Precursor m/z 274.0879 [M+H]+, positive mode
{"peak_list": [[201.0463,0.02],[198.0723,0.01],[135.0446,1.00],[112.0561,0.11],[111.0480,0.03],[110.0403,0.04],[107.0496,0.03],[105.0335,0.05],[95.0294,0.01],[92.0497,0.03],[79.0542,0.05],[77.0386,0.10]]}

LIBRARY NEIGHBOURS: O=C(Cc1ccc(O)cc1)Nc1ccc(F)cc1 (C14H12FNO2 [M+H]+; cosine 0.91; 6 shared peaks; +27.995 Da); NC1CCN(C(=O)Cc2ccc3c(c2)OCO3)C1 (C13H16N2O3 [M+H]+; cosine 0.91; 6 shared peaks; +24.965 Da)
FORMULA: C15H12FNO3
PRECURSOR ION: C15H13FNO3+
DIAGNOSTIC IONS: 135.0446 = methylenedioxybenzyl or methoxybenzoyl; 107.0496 = hydroxybenzyl; 77.0386 = phenyl
SMILES: O=C(Cc1ccc2c(c1)OCO2)Nc1ccccc1F
INSTRUMENT: Bruker timsTOF Pro 2
COLLISION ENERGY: 40 eV
CCS: 160.2
